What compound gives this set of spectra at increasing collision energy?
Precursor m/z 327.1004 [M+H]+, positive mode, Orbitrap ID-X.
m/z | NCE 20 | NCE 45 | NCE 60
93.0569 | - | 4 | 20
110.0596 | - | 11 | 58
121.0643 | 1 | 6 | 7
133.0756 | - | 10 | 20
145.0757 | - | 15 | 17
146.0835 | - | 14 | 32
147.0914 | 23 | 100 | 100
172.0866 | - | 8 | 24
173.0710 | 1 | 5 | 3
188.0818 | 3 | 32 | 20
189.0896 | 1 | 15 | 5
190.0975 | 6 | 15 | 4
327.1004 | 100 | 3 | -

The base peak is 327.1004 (C17H16ClN4O+) when the collision energy is low and 147.0914 (C9H11N2+) when it is high.
Which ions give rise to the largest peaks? 190.0975 C10H12N3O+; 188.0818 C10H10N3O+; 172.0866 C10H10N3+; 147.0914 C9H11N2+; 146.0835 C9H10N2+; 145.0757 C9H9N2+; 133.0756 C8H9N2+
Neutral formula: C17H15ClN4O
Structure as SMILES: Cc1ccn2c(C(=O)NN=Cc3ccc(Cl)cc3)c(C)nc2c1
